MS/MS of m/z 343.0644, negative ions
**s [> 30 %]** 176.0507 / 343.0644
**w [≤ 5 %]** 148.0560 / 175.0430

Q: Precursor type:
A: [M-H]-
Q: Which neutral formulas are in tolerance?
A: C9H18FN4O5PS (-0.8 ppm), C18H14ClFN2O2 (-3.2 ppm), C9H7F3N10O2 (+3.3 ppm), C19H18ClO2P (-4.7 ppm); 59 CHNOPSFCl formulas within 5 ppm
Q: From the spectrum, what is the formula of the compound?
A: C18H14ClFN2O2
Q: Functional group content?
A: amide, benzene ring, aryl fluoride, aryl chloride
Q: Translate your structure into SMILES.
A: Cc1c(Cl)cccc1NC(=O)Cc1cc(-c2ccc(F)cc2)on1
Q: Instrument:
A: Orbitrap ID-X
Q: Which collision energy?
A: NCE 20%
